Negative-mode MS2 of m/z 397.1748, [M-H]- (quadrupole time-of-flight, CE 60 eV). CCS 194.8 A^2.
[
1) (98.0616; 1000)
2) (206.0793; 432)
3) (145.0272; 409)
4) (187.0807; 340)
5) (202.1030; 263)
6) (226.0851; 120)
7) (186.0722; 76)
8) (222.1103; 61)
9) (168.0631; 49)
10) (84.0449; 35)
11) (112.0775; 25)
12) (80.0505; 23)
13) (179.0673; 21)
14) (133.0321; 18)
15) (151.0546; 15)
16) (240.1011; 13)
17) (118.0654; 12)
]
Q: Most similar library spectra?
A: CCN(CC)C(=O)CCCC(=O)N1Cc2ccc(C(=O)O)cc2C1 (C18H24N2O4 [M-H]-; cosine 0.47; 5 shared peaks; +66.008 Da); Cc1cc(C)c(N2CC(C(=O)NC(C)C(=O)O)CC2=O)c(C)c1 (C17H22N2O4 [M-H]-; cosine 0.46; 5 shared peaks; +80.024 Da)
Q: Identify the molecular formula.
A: C20H25F3N2O3
Q: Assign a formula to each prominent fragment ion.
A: 187.0807 C12H10FN-, 145.0272 C7H4F3-, 98.0616 C5H8NO-
Q: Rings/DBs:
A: 8
Q: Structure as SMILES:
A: CN1CCCC(CNC(=O)C2(C(=O)O)CCC2)C1c1ccc(C(F)(F)F)cc1
Q: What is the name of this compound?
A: 1-[({1-methyl-2-[4-(trifluoromethyl)phenyl]piperidin-3-yl}methyl)carbamoyl]cyclobutane-1-carboxylic acid
